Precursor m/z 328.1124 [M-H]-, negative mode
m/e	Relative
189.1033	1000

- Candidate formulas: C17H19N3O2S (-0.4 ppm), C9H23N5O4S2 (+1.6 ppm), C12H22F2NO5P (-2.1 ppm); 26 CHNOPSFCl formulas within 5 ppm
- Assigned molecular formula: C17H19N3O2S
- Interpreted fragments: 189.1033 C11H13N2O-
- Functional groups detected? amide; urea; benzene ring; thiophene
- Molecular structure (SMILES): CC(=O)N1CCc2ccc(NC(=O)NCc3cccs3)cc2C1
- Which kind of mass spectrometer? Orbitrap ID-X
- Energy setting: NCE 30
